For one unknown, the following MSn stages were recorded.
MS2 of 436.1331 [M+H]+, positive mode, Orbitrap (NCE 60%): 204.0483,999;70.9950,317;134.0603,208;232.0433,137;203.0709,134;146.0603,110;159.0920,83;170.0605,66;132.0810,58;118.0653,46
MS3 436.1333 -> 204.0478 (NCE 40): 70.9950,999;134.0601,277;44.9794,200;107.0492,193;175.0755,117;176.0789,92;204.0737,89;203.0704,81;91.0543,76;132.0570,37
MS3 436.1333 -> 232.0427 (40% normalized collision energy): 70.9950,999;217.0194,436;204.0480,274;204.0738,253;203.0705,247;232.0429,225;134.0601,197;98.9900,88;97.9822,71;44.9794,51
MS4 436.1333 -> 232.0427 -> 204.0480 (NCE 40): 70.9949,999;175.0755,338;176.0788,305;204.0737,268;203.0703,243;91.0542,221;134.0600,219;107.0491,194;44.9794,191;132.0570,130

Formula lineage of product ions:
C23H22N3O4S+ -(C12H12N2O3)-> C11H10NOS+
C23H22N3O4S+ -(C11H12N2O2)-> C12H10NO2S+ -(CO)-> C11H10NOS+
FORMULA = C23H21N3O4S
CLASS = Carboxylic acids and derivatives
SMILES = c1(CC(NC(=O)Cc2csc(-c3ccccc3OC)n2)C(=O)O)c[nH]c2ccccc12
